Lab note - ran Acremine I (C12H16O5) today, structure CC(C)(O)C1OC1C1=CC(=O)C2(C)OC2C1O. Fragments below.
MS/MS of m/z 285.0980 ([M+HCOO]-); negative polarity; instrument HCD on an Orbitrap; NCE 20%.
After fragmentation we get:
peak_mz	44.9979	163.0401	181.0505
I	100	6	4
